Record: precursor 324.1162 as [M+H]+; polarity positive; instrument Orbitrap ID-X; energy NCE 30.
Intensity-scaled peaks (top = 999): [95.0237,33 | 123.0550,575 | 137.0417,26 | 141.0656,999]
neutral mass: 323.1092
precursor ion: C18H18N3OS+
fragments: 123.0550 C6H7N2O+, 95.0237 C4H3N2O+
formula: C18H17N3OS
rdbe: 12
groups: amide, benzene ring, pyrazole
smiles: CCn1ccc(C(=O)Nc2ccccc2Sc2ccccc2)n1
